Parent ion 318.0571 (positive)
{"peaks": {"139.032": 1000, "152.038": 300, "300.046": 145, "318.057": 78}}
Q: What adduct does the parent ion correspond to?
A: [M+H]+
Q: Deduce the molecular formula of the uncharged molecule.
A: C13H16ClNO4S
Q: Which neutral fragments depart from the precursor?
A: H2O (water) to 300.046
Q: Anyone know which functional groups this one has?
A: amide, sulfone, alcohol, benzene ring, aryl chloride
Q: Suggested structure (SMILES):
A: Cc1ccc(CC(=O)NC2CS(=O)(=O)CC2O)c(Cl)c1
Q: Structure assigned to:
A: 2-(2-chloro-4-methylphenyl)-N-[(3S,4S)-4-hydroxy-1,1-dioxo-1lambda6-thiolan-3-yl]acetamide
Q: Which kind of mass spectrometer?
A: Bruker timsTOF Pro 2
Q: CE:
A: 20 eV
Q: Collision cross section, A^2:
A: 169.4
